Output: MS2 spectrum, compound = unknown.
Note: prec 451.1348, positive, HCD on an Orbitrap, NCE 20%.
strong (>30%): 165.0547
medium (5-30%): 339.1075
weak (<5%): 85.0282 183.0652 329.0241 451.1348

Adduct [M+H]+ -> M = 451.1348 - 1.0073 = 450.1275 Da
5 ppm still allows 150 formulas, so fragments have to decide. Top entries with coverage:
C20H22N2O10 +0.2 ppm, 100%
C22H19FN6O2S +0.2 ppm, 100%
C15H19N10O5P -0.5 ppm, 100%
C16H19ClN10O4 -0.9 ppm, 100%
Result: C20H22N2O10 (+0.2 ppm, RDBE 11). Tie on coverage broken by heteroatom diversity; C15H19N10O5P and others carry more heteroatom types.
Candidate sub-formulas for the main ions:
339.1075 C16H19O8+, loss of C4H4N2O2
165.0547 C9H9O3+, loss of C11H14N2O7
Annotation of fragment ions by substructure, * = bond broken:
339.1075 *C1OC(CO)C(OC(=O)c2c(C)cc(O)cc2OC)C1OC(C)=O
165.0547 *C(=O)c1c(C)cc(O)cc1OC
State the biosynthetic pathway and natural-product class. Carbohydrates > Nucleosides > Pyrimidine nucleos(t)ides
Spectrum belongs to kipukasin B (C20H22N2O10); structure given as n1(C2OC(CO)C(OC(=O)c3c(C)cc(O)cc3OC)C2OC(C)=O)ccc(=O)[nH]c1=O.
